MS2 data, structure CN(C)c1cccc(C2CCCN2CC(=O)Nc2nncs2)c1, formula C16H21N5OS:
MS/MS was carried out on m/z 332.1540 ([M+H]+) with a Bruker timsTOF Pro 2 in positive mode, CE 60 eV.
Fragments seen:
186.1286,16;174.1284,32;172.1121,19;171.1045,28;170.0973,23;159.1048,100;158.0971,96;157.0892,17;144.0817,75;143.0753,14;134.0974,54;132.0816,17;130.0717,16;129.0705,21;118.0659,13;91.0546,22
Collision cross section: 179.4
